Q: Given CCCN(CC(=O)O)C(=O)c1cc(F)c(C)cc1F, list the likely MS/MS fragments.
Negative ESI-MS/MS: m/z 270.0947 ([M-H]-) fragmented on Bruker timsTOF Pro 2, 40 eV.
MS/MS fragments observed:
87.024:4[C7H3-] 107.030:100[C7H4F-] 109.045:2[C7H6F-] 127.038:96[C7H5F2-] 162.033:2 163.043:11 164.050:4 206.101:2
Collision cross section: 163.2
